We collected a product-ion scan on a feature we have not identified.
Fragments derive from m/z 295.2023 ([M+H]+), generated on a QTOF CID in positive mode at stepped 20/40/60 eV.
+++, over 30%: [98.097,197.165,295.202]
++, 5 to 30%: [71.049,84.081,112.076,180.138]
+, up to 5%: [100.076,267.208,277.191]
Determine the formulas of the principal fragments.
197.165 C11H21N2O+; 98.097 C6H12N+; 71.049 C4H7O+
Which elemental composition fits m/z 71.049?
C4H7O+
Loss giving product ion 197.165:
C5H6O2
Diagnostic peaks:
84.081 = tetrahydropyridinium (piperidine type)
State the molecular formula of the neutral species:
C16H26N2O3
Compound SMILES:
C1CN(C(=O)C2CCCO2)CCC1CN1CCCCC1=O
